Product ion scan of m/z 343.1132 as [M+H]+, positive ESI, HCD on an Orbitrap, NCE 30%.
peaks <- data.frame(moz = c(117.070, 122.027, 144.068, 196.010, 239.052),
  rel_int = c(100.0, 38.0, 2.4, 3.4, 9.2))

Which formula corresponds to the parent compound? C15H22N2O3S2. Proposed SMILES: c1cccc(C2CCN(C(=O)CN(C)S(C)(=O)=O)CCS2)c1.
